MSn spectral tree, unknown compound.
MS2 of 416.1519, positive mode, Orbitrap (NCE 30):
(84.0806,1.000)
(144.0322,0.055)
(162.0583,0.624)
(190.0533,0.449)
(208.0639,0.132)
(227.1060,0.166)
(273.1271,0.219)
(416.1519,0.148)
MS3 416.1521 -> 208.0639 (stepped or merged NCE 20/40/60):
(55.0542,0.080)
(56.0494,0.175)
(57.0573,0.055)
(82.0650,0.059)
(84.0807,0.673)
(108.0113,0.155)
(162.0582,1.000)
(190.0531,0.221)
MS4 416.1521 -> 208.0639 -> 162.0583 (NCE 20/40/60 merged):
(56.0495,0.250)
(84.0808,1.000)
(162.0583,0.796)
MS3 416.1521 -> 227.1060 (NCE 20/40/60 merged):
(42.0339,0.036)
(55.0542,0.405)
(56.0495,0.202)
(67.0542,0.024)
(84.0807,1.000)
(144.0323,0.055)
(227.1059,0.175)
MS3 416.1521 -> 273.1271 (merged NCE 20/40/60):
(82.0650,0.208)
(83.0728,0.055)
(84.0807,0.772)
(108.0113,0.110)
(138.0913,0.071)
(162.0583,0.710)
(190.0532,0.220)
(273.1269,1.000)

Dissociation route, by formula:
C17H27ClN5O3S+ -(C7H16N2O3S)-> C10H11ClN3+
C17H27ClN5O3S+ -(C7H11NO3S)-> C10H16ClN4+
C17H27ClN5O3S+ -(C5H6ClN3)-> C12H21N2O3S+
Adduct	[M+H]+
Formula	C17H26ClN5O3S
Smiles	C1CC(N(C)c2ncc(Cl)cn2)CCN1C(=O)C1CCN(S(C)(=O)=O)CC1
Name	5-chloro-N-[1-(1-methanesulfonylpiperidine-4-carbonyl)piperidin-4-yl]-N-methylpyrimidin-2-amine
